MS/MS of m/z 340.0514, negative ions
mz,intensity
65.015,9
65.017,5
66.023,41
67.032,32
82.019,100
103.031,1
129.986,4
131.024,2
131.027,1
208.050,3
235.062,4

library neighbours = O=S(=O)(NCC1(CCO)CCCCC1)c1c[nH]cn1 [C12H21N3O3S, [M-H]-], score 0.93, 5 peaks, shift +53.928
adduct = [M-H]-
candidate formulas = C23H7N3O (-0.7 ppm), C15H11N5O3S (+1.2 ppm), C14H16ClN3O3S (-4.1 ppm), C10H17ClF4NO3P (+4.7 ppm), C15H14ClF2N3S (+6.4 ppm); 103 CHNOPSFCl formulas within 10 ppm
formula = C15H11N5O3S
fragments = 67.032 C3H3N2-, 66.023 C3H2N2-, 65.015 C3HN2-
smiles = O=S(=O)(Nc1ccc2nc(-c3ccccn3)oc2c1)c1c[nH]cn1
instrument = Bruker timsTOF Pro 2
collision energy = 60 eV
ccs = 181.0
